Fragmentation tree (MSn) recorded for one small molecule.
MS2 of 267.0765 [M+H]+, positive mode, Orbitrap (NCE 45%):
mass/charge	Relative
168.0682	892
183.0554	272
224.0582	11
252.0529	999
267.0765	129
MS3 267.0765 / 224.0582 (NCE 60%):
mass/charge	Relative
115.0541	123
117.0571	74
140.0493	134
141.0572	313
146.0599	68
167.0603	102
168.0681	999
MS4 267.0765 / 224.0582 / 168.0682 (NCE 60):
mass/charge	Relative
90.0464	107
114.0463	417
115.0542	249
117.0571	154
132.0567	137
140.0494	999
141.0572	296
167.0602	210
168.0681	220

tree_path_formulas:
C15H11N2O3+, minus C2H3O gives C13H8N2O2+, minus C2O2 gives C11H8N2+
{"formula": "C15H10N2O3", "class": "Alkaloids and derivatives > Indolonaphthyridine alkaloids", "smiles": "COc1c(O)c(=O)n2c3ccccc3c3ccnc1c32", "name": "Nigakinone", "reported_from": "Picrasma quassioides, Quassia amara, Picrasma excelsa"}
